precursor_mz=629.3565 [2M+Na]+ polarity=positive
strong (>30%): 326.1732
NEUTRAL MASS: 303.1834
FORMULA: C18H25NO3
FRAGMENTS: 326.1732 C18H25NNaO3+
RDBE: 7
INSTRUMENT: Bruker timsTOF Pro 2
COLLISION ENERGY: 20/40/60 eV combined
CCS: 240.5
